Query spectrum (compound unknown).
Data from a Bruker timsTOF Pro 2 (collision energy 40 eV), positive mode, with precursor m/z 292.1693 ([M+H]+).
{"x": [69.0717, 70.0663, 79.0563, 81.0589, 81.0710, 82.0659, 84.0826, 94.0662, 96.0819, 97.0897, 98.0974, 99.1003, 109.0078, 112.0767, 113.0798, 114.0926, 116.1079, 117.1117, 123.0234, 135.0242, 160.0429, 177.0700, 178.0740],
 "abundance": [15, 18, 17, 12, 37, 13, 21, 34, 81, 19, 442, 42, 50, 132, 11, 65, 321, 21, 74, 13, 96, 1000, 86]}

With [M+H]+ as the ion type, we get M = 292.1693 - 1.0073 = 291.1620.
My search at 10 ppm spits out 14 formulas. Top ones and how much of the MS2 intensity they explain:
C10H19F2N7O +0.4 ppm, 88%
C20H21NO -1.0 ppm, 89%
C12H25N3O3S +1.2 ppm, 92%
m/z 160.0429 fits C12H25N3O3S (as C6H10NO2S+) and rules out C20H21NO.
Since C12H25N3O3S explains more fragment intensity than any rival, it was chosen (+1.2 ppm, RDBE 2).
Taking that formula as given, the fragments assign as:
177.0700 C6H13N2O2S+, loss of C6H13NO
160.0429 C6H10NO2S+, loss of C6H16N2O
116.1079 C6H14NO+, loss of C6H12N2O2S
114.0926 C6H12NO+, loss of C6H14N2O2S
112.0767 C6H10NO+, loss of C6H16N2O2S
98.0974 C6H12N+, loss of C6H14N2O3S
96.0819 C6H10N+, loss of C6H16N2O3S
Putative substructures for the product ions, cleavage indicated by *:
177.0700 *S(=O)(=O)N1CCC(N)CC1C
160.0429 *C1CCN(S(*)(=O)=O)C(C)C1
116.1079 *N1CC(C)OC(C)C1
114.0926 *N1CC(C)OC(C)C1
These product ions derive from CC1CN(S(=O)(=O)N2CCC(N)CC2C)CC(C)O1, molecular formula C12H25N3O3S.
